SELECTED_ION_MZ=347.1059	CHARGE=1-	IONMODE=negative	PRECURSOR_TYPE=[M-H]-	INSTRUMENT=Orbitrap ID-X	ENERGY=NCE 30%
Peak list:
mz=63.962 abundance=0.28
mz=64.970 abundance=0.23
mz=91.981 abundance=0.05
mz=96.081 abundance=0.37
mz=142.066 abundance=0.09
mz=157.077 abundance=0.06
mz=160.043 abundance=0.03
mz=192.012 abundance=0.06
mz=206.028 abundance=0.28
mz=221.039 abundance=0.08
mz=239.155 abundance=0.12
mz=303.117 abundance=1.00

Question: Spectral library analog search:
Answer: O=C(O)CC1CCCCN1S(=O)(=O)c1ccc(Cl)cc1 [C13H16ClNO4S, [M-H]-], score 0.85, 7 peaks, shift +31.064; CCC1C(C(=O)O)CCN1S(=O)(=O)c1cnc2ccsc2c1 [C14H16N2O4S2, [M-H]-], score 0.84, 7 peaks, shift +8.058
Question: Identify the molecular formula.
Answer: C17H20N2O4S
Question: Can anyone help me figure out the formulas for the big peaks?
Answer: 303.117 C16H19N2O2S-, 221.039 C10H9N2O2S-, 206.028 C10H8NO2S-, 192.012 C9H6NO2S-, 142.066 C10H8N-, 96.081 C6H10N-, 64.970 HO2S-, 63.962 O2S-
Question: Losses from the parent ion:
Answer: CO2 (carbon dioxide) to 303.117
Question: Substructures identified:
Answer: carboxylic acid; sulfonamide; benzene ring; pyridine; pyrrolidine
Question: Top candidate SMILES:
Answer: CCC1C(C(=O)O)CCN1S(=O)(=O)c1c(C)ccc2cccnc12
Question: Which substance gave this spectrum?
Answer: 2-ethyl-1-[(7-methylquinolin-8-yl)sulfonyl]pyrrolidine-3-carboxylic acid
